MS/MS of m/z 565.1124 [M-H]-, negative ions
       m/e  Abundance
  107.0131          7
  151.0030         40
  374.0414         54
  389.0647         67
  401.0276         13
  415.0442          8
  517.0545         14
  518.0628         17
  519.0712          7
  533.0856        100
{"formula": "C32H22O10", "precursor_ion": "C32H21O10-", "class": "Flavonoids / Biflavonoids and polyflavonoids", "name": "Isoginkgetin", "smiles": "COc1ccc(-c2cc(=O)c3c(O)cc(O)c(-c4cc(-c5cc(=O)c6c(O)cc(O)cc6o5)ccc4OC)c3o2)cc1", "reported_from": "Ginkgo biloba, Podocarpus neriifolius, Podocarpus macrophyllus, Podocarpus latifolius", "instrument": "Orbitrap ID-X", "collision_energy": "NCE 45"}
